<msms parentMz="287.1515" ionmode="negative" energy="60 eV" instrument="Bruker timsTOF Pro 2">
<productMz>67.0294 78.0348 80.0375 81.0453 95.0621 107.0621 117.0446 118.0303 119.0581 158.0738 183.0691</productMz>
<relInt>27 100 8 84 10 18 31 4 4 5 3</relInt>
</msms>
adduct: [M-H]-
formula: C15H20N4O2
smiles: CCn1ccnc1CN(CCC(=O)O)Cc1cccnc1
